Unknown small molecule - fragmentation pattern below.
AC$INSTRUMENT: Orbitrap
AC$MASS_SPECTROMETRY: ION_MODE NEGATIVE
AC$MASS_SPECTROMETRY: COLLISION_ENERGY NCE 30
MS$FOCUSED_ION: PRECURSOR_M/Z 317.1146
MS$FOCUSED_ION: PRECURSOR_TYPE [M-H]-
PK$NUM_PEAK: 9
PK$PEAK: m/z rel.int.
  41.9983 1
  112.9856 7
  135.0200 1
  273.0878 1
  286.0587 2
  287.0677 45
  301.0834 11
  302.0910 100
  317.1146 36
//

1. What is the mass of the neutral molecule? 318.1216
2. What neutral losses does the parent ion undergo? CH3 (a methyl radical) to 302.0910
3. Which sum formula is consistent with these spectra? C16H18N2O5
4. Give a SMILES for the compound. COc1ccc(NC(=O)c2cc(OC)c(OC)c(OC)c2)cn1
